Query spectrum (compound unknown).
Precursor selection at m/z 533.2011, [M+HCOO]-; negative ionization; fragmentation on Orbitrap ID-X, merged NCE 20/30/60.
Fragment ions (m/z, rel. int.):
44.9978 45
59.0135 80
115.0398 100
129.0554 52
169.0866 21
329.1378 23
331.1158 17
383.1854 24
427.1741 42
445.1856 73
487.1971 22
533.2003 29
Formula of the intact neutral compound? C26H32O9. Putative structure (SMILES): CC1(C)OC(=O)CC(O)C2(C)C1CC(=O)C1(C)C2C(O)CC2(C)C(c3ccoc3)OC(=O)C3OC321.
